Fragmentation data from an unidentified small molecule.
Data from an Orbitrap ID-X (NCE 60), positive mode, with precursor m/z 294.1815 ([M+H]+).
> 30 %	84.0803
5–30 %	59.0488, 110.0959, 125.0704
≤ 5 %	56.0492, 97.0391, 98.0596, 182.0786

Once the [M+H]+ adduct is accounted for, M = 294.1815 - 1.0073 = 293.1742 Da.
We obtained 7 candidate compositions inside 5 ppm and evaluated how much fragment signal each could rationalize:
C15H23N3O3 +1.0 ppm, 98%
C8H23N9OS -1.4 ppm, 98%
C9H24N7O2P +4.5 ppm, 98%
Fragment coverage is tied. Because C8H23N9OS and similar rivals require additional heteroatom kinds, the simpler C15H23N3O3 is chosen (+1.0 ppm; RDBE 6).
Fragment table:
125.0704 C6H9N2O+, loss of C9H15NO2
110.0959 C7H12N+, loss of C8H12N2O3
97.0391 C4H5N2O+, loss of C11H19NO2
84.0803 C5H10N+, loss of C10H14N2O3; tetrahydropyridinium (piperidine type)
59.0488 C3H7O+, loss of C12H17N3O2
56.0492 C3H6N+, loss of C12H18N2O3
Which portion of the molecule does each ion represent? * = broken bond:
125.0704 *c1nnc(C2CCC2)o1
84.0803 *C1CCCCN1*
59.0488 *C(C)OC
Solution: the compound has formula C15H23N3O3 and SMILES COC(C)C(=O)N1CCCCC1c1nnc(C2CCC2)o1.
